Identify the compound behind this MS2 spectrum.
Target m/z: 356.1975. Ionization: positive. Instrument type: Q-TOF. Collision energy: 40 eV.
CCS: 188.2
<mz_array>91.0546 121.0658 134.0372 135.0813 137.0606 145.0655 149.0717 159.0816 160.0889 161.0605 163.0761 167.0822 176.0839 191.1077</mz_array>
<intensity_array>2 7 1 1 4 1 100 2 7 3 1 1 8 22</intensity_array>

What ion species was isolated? [M+H]+. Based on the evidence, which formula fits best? C20H25N3O3. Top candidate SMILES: C(=O)(c1[nH]nc2c1CCCC2)N1CCCC1c1cc(OC)ccc1OC.
